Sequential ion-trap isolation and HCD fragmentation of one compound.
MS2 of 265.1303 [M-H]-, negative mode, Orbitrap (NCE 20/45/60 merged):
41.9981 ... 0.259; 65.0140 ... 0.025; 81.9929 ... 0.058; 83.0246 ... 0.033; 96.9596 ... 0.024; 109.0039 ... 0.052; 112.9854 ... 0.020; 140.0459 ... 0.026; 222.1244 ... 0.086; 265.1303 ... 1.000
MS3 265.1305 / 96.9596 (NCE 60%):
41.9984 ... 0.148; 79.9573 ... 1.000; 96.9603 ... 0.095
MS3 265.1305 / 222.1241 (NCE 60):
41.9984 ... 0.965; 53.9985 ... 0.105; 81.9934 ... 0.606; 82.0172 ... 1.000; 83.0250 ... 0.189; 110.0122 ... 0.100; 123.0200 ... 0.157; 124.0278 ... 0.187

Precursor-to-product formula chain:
C12H17N4O3-, minus CHNO gives C11H16N3O2-
Q: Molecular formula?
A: C12H18N4O3
Q: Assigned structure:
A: CN(C(=O)c1[nH]c(=O)[nH]c(=O)c1N)C1CCCCC1
